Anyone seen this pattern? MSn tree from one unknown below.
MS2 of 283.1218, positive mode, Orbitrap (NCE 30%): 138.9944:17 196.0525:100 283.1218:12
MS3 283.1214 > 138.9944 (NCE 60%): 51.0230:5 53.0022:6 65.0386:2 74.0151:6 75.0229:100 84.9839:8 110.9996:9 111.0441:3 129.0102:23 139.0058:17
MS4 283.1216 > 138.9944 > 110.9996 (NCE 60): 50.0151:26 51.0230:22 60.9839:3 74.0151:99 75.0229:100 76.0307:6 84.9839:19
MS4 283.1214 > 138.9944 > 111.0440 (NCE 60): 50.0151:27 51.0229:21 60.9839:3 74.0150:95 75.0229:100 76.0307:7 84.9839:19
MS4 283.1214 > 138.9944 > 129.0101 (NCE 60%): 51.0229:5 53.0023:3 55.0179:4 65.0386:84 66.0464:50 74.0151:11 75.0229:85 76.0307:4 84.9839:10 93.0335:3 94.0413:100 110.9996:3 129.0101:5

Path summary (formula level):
C14H20ClN2O2+ -(C7H16N2O)-> C7H4ClO+ -(CO)-> C6H4Cl+
Adduct	[M+H]+
Formula	C14H19ClN2O2
Class	Benzoic acids and derivatives
Smiles	O=C(NCCCN1CCOCC1)c1ccc(Cl)cc1
Name	Eprobemide
